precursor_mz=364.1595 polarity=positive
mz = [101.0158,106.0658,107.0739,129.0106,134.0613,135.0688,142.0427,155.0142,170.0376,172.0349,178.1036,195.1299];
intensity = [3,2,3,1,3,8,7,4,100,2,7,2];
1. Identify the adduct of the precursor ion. [M+H]+
2. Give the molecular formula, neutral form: C19H23ClFN3O
3. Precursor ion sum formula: C19H24ClFN3O+
4. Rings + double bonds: 9
5. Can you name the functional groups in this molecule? methoxy; secondary amine; aniline nitrogen; benzene ring; pyridine; piperidine; aryl fluoride
6. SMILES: COc1ncc(C(C)NC2CCN(c3cccc(F)c3)CC2)cc1Cl
7. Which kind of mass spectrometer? Bruker timsTOF Pro 2
8. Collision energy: 40 eV
9. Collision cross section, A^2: 185.1
